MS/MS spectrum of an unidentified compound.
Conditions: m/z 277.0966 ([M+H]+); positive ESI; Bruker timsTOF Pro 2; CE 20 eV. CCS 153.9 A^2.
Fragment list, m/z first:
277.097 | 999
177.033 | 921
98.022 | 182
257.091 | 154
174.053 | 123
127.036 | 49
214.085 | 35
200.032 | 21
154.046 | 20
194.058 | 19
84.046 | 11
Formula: C12H12F4N2O
Smiles: C=CCNC(=O)NC(c1ccc(F)cc1)C(F)(F)F
